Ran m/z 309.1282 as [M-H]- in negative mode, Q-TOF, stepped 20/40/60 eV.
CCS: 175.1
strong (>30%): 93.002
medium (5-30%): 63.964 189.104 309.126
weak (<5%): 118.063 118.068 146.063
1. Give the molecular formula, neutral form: C15H22N2O3S
2. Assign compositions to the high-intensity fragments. 189.104 C11H13N2O-, 93.002 C2H5O2S-, 63.964 O2S-
3. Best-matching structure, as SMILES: CCS(=O)(=O)C1CN(CC(=O)NCc2cccc(C)c2)C1
